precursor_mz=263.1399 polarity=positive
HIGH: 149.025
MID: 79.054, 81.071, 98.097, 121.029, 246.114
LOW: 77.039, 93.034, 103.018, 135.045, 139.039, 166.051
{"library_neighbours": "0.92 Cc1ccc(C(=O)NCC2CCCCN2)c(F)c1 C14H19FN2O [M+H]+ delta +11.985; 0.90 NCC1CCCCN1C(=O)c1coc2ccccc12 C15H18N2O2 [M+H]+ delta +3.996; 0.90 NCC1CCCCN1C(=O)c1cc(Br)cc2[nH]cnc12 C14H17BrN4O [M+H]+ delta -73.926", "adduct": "[M+H]+", "neutral_mass": "262.1317", "formula": "C14H18N2O3", "precursor_ion": "C14H19N2O3+", "fragments": "246.114 C14H16NO3+, 149.025 C8H5O3+, 121.029 C7H5O2+, 98.097 C6H12N+, 81.071 C6H9+", "smiles": "O=C(O)c1ccc(C(=O)NCC2CCCCN2)cc1", "instrument": "Bruker timsTOF Pro 2", "collision_energy": "40 eV", "ccs": "166.6"}
